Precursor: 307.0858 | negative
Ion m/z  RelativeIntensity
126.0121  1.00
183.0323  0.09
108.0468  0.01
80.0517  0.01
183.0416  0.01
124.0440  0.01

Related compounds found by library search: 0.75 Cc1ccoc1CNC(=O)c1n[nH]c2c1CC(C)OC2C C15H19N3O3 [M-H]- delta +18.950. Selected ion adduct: [M-H]-. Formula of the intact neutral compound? C15H17ClN2O3. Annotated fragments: 183.0323 C8H8ClN2O-; 126.0121 C6H5ClN-. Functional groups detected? amide, benzene ring, aryl chloride. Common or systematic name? N-(4-chlorophenyl)-2-{[(1S,2R,4R)-7-oxabicyclo[2.2.1]heptan-2-yl]formamido}acetamide. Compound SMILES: c1(NC(=O)CNC(=O)C2CC3CCC2O3)ccc(Cl)cc1. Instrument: Bruker timsTOF Pro 2. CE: 60 eV. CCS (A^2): 177.8.
